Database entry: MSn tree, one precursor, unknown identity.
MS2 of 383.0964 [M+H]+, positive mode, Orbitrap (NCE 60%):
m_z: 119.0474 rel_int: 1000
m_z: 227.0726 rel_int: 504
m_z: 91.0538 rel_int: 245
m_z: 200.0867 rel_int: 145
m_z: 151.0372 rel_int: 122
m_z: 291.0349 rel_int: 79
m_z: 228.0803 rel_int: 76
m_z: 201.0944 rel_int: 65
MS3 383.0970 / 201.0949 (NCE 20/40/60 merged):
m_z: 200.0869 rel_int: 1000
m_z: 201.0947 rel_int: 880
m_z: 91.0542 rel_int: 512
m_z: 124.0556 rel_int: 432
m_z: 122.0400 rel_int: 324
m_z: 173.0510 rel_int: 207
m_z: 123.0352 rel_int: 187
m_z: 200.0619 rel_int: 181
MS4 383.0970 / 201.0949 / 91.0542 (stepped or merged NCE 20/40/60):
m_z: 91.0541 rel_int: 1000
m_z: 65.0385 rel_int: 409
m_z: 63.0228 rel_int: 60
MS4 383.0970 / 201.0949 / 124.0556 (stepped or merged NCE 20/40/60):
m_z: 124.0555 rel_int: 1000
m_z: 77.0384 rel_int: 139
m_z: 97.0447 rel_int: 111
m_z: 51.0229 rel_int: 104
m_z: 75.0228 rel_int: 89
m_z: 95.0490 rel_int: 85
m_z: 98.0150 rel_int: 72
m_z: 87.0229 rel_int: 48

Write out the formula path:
C19H16FN4O2S+, minus C6H4N3O2S gives C13H12FN+, minus C6H5FN gives C7H7+
C19H16FN4O2S+, minus C6H4N3O2S gives C13H12FN+, minus C6H5 gives C7H7FN+
- State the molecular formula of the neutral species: C19H15FN4O2S
- What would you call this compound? N-BENZYL-N-(3-FLUOROPHENYL)-[1,2,4]TRIAZOLO[4,3-A]PYRIDINE-6-SULFONAMIDE
- What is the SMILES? c1(S(=O)(=O)N(Cc2ccccc2)c2cccc(F)c2)ccc2nncn2c1
